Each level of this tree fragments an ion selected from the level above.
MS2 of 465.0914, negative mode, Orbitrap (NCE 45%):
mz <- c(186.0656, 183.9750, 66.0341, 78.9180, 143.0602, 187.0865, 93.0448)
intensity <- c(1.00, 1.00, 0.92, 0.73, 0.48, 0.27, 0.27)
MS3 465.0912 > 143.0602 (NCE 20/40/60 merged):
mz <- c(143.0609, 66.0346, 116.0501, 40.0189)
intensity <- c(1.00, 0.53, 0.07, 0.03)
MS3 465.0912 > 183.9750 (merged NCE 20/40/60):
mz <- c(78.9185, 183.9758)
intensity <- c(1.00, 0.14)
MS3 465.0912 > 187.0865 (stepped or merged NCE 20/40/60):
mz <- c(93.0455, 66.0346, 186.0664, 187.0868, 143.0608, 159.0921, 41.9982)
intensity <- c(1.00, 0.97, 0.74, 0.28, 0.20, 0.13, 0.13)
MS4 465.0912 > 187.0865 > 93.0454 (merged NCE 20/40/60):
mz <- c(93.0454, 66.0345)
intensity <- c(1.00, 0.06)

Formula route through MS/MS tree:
C23H22BrN4O2- -(C12H11BrN2O)-> C11H11N2O- -(C6H6O)-> C5H5N2-
- Adduct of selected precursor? [M-H]-
- Determine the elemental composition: C23H23BrN4O2
- Which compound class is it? N-acylpiperidines
- Can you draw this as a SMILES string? Cc1cc(Br)ccc1NC(=O)C1CCN(C(=O)c2cccn2-c2cccnc2)CC1
- What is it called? N-(4-BROMO-2-METHYLPHENYL)-1-[1-(PYRIDIN-3-YL)-1H-PYRROLE-2-CARBONYL]PIPERIDINE-4-CARBOXAMIDE
